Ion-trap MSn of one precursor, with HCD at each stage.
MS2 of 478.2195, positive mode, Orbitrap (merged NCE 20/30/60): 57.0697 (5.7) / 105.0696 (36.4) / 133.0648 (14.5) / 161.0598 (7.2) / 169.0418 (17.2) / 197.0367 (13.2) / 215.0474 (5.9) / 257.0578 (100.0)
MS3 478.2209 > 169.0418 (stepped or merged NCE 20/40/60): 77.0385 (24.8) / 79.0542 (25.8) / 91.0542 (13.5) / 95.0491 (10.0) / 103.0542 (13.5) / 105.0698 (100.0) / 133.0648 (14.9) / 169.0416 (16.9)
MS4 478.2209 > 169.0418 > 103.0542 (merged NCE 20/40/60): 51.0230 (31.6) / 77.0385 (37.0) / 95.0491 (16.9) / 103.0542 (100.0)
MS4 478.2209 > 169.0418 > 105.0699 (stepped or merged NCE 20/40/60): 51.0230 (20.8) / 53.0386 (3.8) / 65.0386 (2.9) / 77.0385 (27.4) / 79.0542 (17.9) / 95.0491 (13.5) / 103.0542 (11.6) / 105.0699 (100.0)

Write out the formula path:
C22H37ClNO8+ -(C13H27NO7)-> C9H10ClO+ -(CH3ClO)-> C8H7+
C22H37ClNO8+ -(C13H27NO7)-> C9H10ClO+ -(CHClO)-> C8H9+
adduct: [M+NH4]+
formula: C22H33ClO8
class: Lipids and lipid-like molecules > Prenol lipids > Monoterpenoids
smiles: O=C(CC(C)C)OCC1=COC(OC(=O)CC(C)C)C2C1CC(OC(C)=O)C2(O)CCl
name: Chlorovaltrate K
